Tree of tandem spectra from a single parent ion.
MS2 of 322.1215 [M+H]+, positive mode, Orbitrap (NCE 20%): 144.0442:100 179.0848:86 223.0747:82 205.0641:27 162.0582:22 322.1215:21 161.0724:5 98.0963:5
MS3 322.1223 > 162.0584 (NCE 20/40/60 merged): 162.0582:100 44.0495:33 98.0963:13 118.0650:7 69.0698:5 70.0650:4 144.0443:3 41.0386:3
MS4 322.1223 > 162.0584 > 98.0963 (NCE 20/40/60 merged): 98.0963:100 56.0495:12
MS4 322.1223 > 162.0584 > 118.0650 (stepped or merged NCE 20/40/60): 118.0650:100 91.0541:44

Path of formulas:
C15H20N3O3S+ -(C9H8N2O)-> C6H12NO2S+ -(O2S)-> C6H12N+
Question: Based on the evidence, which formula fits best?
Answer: C15H19N3O3S
Question: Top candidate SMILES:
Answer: NS(=O)(=O)CC1CCCN(C(=O)c2cc3ccccc3[nH]2)C1
